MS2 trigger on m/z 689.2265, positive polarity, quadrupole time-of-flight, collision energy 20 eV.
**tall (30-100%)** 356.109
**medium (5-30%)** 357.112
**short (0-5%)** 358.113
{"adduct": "[2M+Na]+", "formula": "C15H18F3NO4"}
